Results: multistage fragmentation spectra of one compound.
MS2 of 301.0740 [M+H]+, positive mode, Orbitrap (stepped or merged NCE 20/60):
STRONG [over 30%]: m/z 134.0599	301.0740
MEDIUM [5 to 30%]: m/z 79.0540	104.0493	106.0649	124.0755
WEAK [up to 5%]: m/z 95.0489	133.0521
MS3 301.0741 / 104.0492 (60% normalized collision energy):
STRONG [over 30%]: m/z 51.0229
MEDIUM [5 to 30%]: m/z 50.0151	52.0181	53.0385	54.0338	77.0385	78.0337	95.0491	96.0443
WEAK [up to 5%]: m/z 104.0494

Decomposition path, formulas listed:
C16H14ClN2O2+, minus C9H8ClNO2 gives C7H6N+
Provide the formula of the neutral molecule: C16H13ClN2O2. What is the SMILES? Cc1ccc2oc(C(=O)Nc3cccc(Cl)c3C)cc2n1.
